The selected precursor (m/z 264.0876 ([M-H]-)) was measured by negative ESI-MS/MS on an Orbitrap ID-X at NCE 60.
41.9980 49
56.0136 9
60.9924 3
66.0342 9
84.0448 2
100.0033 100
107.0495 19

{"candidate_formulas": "C13H15NO5 (-0.6 ppm), C14H16FNOS (+4.6 ppm), C10H16FNO6 (-4.9 ppm); 9 CHNOPSFCl formulas within 5 ppm", "formula": "C13H15NO5", "fragments": "100.0033 C3H2NO3-, 66.0342 C4H4N-, 56.0136 C2H2NO-, 41.9980 CNO-", "diagnostic_ions": "41.9980 = cyanate", "smiles": "O=C(O)C1C(O)CCN1C(=O)OCc1ccccc1", "name": "1-Cbz-3-hydroxy-pyrrolidine-2-carboxylic acid"}
